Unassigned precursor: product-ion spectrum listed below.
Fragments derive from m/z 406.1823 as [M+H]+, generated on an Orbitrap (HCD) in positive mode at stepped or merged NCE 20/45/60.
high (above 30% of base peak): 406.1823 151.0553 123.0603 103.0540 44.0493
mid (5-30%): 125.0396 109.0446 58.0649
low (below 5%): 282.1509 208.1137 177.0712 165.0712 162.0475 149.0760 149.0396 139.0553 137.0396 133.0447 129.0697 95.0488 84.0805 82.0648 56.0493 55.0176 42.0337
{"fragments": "151.0553 C9H8FO+, 125.0396 C7H6FO+, 123.0603 C8H8F+, 103.0540 C8H7+, 44.0493 C2H6N+", "diagnostic_ions": "109.0446 = fluorobenzyl", "formula": "C22H25F2NO4", "rdbe": "10", "smiles": "OC(CNCC(O)C1CCc2cc(F)ccc2O1)C1CCc2cc(F)ccc2O1", "name": "Levonebivolol"}
